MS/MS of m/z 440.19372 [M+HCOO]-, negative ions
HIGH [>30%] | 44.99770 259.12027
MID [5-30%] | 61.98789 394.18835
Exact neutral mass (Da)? 395.1957
Which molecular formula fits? C21H25N5O3
Translate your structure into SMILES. COc1ccccc1N1CC(C(=O)NC2CCCN(c3ncccn3)C2)CC1=O
Instrument: Orbitrap ID-X
Collision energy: 15% (normalized)
